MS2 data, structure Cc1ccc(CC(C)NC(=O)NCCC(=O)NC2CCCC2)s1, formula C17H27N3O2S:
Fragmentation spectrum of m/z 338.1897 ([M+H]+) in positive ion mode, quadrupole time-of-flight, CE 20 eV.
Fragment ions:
intense | 157.134 [C8H17N2O+]
moderate | 156.085 [C8H14NS+] / 183.113 [C9H15N2O2+]
faint | 86.097 [C5H12N+] / 139.058 [C8H11S+] / 140.108 [C8H14NO+] / 253.101 [C12H17N2O2S+] / 338.190 [C17H28N3O2S+]
